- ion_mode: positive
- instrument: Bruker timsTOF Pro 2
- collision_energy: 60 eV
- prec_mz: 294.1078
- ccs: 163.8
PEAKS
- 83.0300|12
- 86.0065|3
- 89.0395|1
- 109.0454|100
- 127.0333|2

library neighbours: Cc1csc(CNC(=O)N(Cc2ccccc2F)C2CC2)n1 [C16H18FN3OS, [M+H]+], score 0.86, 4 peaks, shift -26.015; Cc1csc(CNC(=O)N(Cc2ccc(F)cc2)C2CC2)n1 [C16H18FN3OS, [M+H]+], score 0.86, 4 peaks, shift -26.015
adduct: [M+H]+
formula: C14H16FN3OS
fragments: 109.0454 C7H6F+
diagnostic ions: 109.0454 = fluorobenzyl
groups: amide, tertiary amine, benzene ring, thiazole, aryl fluoride
smiles: c1(N(C)C(=O)CN(C)Cc2cccc(F)c2)nccs1
